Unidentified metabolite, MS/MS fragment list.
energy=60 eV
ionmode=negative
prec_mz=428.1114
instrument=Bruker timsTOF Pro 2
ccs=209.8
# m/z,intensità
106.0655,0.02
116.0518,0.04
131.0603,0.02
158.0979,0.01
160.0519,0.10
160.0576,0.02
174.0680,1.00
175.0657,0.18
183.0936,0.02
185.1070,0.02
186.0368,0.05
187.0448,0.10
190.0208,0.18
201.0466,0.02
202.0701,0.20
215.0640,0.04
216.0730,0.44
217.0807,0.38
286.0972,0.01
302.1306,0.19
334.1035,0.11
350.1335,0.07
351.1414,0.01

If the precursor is [M-H]-, then M = 428.1114 + 1.0073 = 429.1187 Da.
Accurate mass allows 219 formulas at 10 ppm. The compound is C21H23N3O3S2 (+1.4 ppm, 12 rings plus double bonds).
Product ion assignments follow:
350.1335 C20H20N3OS-, loss of CH2O2S
334.1035 C19H16N3OS-, loss of C2H6O2S
217.0807 C12H13N2S-, loss of C9H9NO3S
215.0640 C12H11N2S-, loss of C9H11NO3S
202.0701 C12H12NS-, loss of C9H10N2O3S
116.0518 C8H6N-, loss of C13H16N2O3S2
Parts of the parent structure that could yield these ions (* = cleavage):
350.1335 *N(C)c1ccccc1C(=O)Nc1nc(-c2ccc(C(C)C)cc2)cs1
217.0807 *Nc1nc(-c2ccc(C(C)C)cc2)cs1
215.0640 *Nc1nc(-c2ccc(C(C)C)cc2)cs1
202.0701 *c1nc(-c2ccc(C(C)C)cc2)cs1
Spectrum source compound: CC(C)c1ccc(-c2csc(NC(=O)c3ccccc3N(C)S(C)(=O)=O)n2)cc1, C21H23N3O3S2.
